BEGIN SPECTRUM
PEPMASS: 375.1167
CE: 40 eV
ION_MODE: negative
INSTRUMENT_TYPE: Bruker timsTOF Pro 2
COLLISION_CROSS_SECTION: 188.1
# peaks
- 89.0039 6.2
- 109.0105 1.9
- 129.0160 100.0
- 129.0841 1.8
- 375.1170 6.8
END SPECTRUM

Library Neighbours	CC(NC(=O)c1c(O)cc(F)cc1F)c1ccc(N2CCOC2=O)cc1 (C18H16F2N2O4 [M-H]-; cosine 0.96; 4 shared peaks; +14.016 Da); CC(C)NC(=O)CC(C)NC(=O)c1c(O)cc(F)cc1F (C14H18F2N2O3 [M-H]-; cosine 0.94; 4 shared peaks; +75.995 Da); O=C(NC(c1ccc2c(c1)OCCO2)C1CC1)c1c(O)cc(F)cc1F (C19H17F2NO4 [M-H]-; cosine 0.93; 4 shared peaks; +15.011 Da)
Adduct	[M-H]-
Candidate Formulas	C19H18F2N2O4 (+1.4 ppm), C15H25N2O5PS (+4.8 ppm), C10H26ClN6O3PS (+7.1 ppm); 131 CHNOPSFCl formulas within 10 ppm
Formula	C19H18F2N2O4
Fragments	129.0160 C6H3F2O-
Smiles	Cc1c(NC(=O)c2c(O)cc(F)cc2F)cccc1C(=O)N1CCOCC1
